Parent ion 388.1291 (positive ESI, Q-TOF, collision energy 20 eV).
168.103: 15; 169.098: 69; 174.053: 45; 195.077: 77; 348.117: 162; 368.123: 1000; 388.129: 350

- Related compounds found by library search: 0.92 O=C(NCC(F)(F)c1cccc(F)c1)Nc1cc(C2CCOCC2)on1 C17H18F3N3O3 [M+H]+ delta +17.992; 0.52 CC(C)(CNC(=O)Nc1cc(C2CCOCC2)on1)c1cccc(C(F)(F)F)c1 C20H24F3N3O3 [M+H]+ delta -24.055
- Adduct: [M+H]+
- Formula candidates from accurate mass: C15H31ClNO2PS2 (-1.1 ppm), C17H17F4N3O3 (+3.1 ppm), C20H22FN3S2 (-5.4 ppm), C14H18FN5O7 (+7.2 ppm), C15H17ClF3N7 (+8.3 ppm); 124 CHNOPSFCl formulas within 10 ppm
- Molecular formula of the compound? C17H17F4N3O3
- Assign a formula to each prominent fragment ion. 368.123 C17H17F3N3O3+, 348.117 C17H16F2N3O3+, 195.077 C9H11N2O3+
- Detected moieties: urea, benzene ring, aryl fluoride
- Please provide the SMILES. O=C(NCC(F)(F)c1cc(F)cc(F)c1)Nc1cc(C2CCOCC2)on1
- Name: 1-[2-(3,5-difluorophenyl)-2,2-difluoroethyl]-3-[5-(oxan-4-yl)-1,2-oxazol-3-yl]urea
